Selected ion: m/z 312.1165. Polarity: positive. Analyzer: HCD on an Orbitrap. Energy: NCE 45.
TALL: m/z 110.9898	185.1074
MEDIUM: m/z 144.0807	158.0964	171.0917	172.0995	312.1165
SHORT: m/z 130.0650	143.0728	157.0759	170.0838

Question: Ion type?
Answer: [M+H]+
Question: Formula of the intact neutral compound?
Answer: C17H17N3OS
Question: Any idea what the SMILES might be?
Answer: Cn1nccc1-c1ccc(CCNC(=O)c2ccsc2)cc1
